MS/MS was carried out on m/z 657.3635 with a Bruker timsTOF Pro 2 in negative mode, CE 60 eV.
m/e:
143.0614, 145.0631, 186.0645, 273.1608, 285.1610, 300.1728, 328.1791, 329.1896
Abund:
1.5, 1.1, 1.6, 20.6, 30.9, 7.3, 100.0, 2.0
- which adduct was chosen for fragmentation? [2M-H]-
- Uncharged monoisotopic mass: 329.1852
- Identify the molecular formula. C17H23N5O2
- What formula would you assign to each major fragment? 328.1791 C17H22N5O2-
- SMILES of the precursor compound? CC1CCCCC1OCC(=O)Nc1ccc(Cc2nnn[nH]2)cc1
